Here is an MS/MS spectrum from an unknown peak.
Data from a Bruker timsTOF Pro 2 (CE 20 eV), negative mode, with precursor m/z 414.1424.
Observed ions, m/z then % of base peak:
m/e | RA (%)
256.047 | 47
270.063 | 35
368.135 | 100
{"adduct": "[M+HCOO]-", "neutral_mass": "369.1437", "formula": "C18H19N5O4", "rdbe": "12", "groups": "alcohol, nitro, benzene ring, pyrazole, pyrimidine", "smiles": "O=c1c2cnn(-c3ccccc3[N+](=O)[O-])c2ncn1CC1(O)CCCCC1", "name": "5-[(1-hydroxycyclohexyl)methyl]-1-(2-nitrophenyl)-1H,4H,5H-pyrazolo[3,4-d]pyrimidin-4-one"}
